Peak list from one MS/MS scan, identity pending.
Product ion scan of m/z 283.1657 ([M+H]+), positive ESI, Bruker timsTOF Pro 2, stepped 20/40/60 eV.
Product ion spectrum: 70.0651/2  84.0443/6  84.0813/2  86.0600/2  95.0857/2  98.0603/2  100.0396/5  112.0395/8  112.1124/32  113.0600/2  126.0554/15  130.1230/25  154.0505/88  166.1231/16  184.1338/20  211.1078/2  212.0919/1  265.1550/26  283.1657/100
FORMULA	C14H22N2O4
NAME	1-[3-oxo-3-(2,2,6-trimethylmorpholin-4-yl)propyl]pyrrolidine-2,5-dione
SMILES	CC1CN(C(=O)CCN2C(=O)CCC2=O)CC(C)(C)O1
